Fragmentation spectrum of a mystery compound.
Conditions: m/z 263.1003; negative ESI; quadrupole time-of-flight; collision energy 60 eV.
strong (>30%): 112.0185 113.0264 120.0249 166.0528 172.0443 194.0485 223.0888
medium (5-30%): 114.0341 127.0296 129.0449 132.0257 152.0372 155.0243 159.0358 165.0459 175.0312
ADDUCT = [M-H]-
FORMULA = C14H14F2N2O
SMILES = CCCc1cc(=O)[nH]c(-c2ccc(C(F)F)cc2)n1
